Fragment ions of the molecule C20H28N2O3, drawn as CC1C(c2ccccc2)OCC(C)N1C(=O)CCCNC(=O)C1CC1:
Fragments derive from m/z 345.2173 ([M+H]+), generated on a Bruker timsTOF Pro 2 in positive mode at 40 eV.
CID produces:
mass/charge = 69.034 81.070 84.045 85.076 86.060 87.044 117.070 126.092 134.097 174.128 192.139 225.081 260.164
relative abundance = 100 22 14 10 26 11 22 50 72 14 98 19 16
label = [C4H5O+] [C6H9+] [C4H6NO+] [C4H9N2+] [C4H8NO+] - [C9H9+] [C7H12NO+] [C9H12N+] [C12H16N+] [C12H18NO+] [C14H11NO2+] [C16H22NO2+]
Ion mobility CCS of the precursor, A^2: 187.4
